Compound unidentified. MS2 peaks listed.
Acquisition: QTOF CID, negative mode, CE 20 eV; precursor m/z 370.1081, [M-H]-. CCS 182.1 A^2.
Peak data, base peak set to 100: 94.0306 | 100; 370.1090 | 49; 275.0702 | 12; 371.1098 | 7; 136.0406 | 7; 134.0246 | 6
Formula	C15H21N3O6S
Smiles	CS(=O)(=O)N1CCC(N(CC(=O)O)C(=O)COc2cccnc2)CC1
